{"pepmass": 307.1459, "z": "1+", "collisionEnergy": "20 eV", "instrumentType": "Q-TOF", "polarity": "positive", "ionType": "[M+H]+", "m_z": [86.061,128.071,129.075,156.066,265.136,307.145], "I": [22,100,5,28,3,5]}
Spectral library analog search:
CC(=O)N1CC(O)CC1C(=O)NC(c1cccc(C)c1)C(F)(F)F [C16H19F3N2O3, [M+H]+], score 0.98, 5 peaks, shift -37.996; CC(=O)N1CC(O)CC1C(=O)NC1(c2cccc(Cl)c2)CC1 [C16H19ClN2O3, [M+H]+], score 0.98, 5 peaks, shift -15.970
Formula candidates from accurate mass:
C16H19FN2O3 (+2.1 ppm), C11H23ClN6S (-2.4 ppm), C15H24ClFO3 (-3.8 ppm), C19H18N2O2 (+5.9 ppm); 32 CHNOPSFCl formulas within 10 ppm
Top-ranked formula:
C16H19FN2O3
Major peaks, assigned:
156.066 C7H10NO3+; 128.071 C6H10NO2+; 86.061 C4H8NO+
Elucidated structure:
C1C(O)CC(C(=O)NC2(c3ccccc3F)CC2)N1C(C)=O
